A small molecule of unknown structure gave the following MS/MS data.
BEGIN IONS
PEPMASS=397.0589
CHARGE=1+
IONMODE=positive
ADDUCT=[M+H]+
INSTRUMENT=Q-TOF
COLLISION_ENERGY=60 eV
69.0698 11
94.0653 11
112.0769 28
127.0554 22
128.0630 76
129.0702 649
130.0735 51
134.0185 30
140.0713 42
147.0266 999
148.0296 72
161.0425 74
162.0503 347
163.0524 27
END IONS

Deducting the [M+H]+ adduct from the precursor gives 397.0589 - 1.0073 = 396.0516 Da.
Elemental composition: C17H21BrN2O2S, +2.3 ppm, RDBE 8.
Reading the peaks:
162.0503 C10H10S+, loss of C7H12BrN2O2
161.0425 C10H9S+, loss of C7H13BrN2O2
147.0266 C9H7S+, loss of C8H15BrN2O2
140.0713 C7H10NO2+, loss of C10H12BrNS
Record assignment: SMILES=CC1CC(C(=O)NC2c3cc(Br)ccc3SCC2C)CC(=O)N1; formula=C17H21BrN2O2S
